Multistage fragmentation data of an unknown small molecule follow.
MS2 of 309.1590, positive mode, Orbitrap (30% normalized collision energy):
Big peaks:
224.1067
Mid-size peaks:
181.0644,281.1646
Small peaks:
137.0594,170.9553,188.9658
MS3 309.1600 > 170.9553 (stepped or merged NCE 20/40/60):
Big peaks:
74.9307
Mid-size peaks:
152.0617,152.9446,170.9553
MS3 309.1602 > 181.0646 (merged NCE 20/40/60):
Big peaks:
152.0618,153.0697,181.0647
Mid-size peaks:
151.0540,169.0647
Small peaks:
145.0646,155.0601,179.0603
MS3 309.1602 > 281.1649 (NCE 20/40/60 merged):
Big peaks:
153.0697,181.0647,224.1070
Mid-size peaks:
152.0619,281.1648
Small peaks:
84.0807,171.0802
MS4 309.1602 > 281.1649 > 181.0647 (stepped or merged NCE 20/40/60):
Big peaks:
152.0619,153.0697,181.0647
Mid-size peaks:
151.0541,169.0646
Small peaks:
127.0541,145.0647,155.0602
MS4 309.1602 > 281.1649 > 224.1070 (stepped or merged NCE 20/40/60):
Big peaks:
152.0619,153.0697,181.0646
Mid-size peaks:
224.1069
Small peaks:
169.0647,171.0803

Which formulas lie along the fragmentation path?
C19H21N2O2+ -(C6H12N2O)-> C13H9O+
C19H21N2O2+ -(CO)-> C18H21N2O+ -(C5H12N2)-> C13H9O+
C19H21N2O2+ -(CO)-> C18H21N2O+ -(C3H7N)-> C15H14NO+
Adduct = [M+H]+
Formula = C19H20N2O2
Name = 4-(biphenyl-4-ylcarbonyl)-3-ethylpiperazin-2-one
Smiles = CCC1C(=O)NCCN1C(=O)c1ccc(-c2ccccc2)cc1
